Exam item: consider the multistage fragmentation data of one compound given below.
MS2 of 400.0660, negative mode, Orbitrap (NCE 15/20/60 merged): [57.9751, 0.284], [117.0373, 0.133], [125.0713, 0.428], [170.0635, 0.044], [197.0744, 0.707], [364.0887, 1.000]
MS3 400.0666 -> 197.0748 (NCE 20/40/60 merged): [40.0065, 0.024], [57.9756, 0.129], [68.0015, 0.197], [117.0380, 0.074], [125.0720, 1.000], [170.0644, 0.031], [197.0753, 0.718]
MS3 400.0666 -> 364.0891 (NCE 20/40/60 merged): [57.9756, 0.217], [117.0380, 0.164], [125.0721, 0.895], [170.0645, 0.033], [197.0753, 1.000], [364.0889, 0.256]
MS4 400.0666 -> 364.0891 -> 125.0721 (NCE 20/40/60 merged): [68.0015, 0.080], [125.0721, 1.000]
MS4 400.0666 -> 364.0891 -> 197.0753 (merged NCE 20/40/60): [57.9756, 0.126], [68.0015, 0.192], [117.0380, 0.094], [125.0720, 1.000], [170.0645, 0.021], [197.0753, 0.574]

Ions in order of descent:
C17H20Cl2N3O2S- -(C8H7Cl2NO)-> C9H13N2OS-
C17H20Cl2N3O2S- -(ClH)-> C17H19ClN3O2S- -(C8H6ClNO)-> C9H13N2OS-
{"adduct": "[M+Cl]-", "formula": "C17H20ClN3O2S", "smiles": "Cc1ccc(NC(=O)Cc2csc(NC(=O)C(C)(C)C)n2)cc1Cl"}
